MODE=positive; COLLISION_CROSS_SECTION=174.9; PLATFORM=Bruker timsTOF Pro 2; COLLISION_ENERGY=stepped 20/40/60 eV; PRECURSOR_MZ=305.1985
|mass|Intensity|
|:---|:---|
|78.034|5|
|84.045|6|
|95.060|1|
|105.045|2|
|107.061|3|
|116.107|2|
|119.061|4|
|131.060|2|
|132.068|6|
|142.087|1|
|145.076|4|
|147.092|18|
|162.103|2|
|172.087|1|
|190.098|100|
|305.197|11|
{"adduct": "[M+H]+", "candidate_formulas": "C16H24N4O2 (+4.3 ppm), C13H28N4O2S (-6.8 ppm), C11H25ClN8 (+7.1 ppm); 14 CHNOPSFCl formulas within 10 ppm", "formula": "C16H24N4O2", "smiles": "CC1CN(C(=O)NC2CCN(c3ccccn3)C2)C(C)CO1"}
